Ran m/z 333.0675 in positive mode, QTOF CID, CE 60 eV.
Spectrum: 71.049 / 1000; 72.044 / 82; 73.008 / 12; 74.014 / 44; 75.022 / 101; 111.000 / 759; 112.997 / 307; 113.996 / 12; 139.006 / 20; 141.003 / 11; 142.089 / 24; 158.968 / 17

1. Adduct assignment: [M+H]+
2. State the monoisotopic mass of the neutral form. 332.0598
3. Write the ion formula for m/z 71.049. C4H7O+
4. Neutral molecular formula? C13H17ClN2O4S
5. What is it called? N-[2-(3-chlorobenzenesulfonamido)ethyl]oxolane-2-carboxamide
6. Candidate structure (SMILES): O=C(NCCNS(=O)(=O)c1cccc(Cl)c1)C1CCCO1
